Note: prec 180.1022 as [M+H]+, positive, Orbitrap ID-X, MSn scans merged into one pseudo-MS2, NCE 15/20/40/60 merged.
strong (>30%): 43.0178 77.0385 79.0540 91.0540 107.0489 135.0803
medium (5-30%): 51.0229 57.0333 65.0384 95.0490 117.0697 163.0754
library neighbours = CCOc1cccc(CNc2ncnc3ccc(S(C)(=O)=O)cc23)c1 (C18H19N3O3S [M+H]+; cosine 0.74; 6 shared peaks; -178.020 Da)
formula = C10H13NO2
diagnostic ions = 77.0385 = phenyl
rdbe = 5
class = Organic acids and derivatives > Carboxylic acids and derivatives
groups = carboxylic acid; primary amine; benzene ring
name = 2-amino-2-phenylbutanoic acid
smiles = CCC(N)(C(=O)O)c1ccccc1
